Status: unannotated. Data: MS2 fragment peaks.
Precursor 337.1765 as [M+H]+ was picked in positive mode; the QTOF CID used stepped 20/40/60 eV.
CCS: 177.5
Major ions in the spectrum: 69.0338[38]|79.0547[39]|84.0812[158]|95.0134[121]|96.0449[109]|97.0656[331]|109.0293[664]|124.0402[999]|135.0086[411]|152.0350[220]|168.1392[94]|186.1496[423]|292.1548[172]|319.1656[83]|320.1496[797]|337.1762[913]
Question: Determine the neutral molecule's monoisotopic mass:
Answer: 336.1685
Question: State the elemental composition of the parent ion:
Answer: C17H25N2O5+
Question: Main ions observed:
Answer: 320.1496 C17H22NO5+, 292.1548 C16H22NO4+, 186.1496 C10H20NO2+, 152.0350 C7H6NO3+, 135.0086 C7H3O3+, 124.0402 C6H6NO2+, 109.0293 C6H5O2+, 97.0656 C6H9O+
Question: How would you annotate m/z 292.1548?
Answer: C16H22NO4+
Question: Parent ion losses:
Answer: H3N (ammonia) to 320.1496; CH3NO (formamide (or NH3 + CO)) to 292.1548
Question: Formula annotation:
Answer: C17H24N2O5
Question: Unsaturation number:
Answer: 7
Question: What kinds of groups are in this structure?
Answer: amide; morpholine; furan
Question: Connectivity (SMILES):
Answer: CC1(C)CN(C(=O)c2ccoc2CC(N)=O)CC2(CCCOC2)O1
